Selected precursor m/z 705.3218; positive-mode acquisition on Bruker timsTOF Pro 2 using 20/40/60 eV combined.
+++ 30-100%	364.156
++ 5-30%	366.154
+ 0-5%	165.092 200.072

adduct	[2M+Na]+
neutral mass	341.1661
formula	C17H27NO4S
precursor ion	C34H54N2NaO8S2+
smiles	COc1ccc(OC)c(C(C)NS(=O)(=O)CC2CCCCC2)c1
